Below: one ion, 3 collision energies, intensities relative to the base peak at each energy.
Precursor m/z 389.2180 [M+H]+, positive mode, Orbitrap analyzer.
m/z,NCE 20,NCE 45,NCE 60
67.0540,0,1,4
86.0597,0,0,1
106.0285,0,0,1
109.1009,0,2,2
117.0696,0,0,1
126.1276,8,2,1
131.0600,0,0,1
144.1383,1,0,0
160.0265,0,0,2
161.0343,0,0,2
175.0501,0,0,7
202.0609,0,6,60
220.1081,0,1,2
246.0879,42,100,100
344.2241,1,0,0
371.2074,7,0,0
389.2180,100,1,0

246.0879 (C12H12N3O3+) becomes the base peak at high energy, while 389.2180 (C20H29N4O4+) holds that role at low energy.
{"fragments": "246.0879 C12H12N3O3+; 202.0609 C10H8N3O2+", "formula": "C20H28N4O4", "smiles": "O=C(NCC1(O)CCCCCC1)Nc1ccc2nc(N3CCOCC3)oc2c1"}
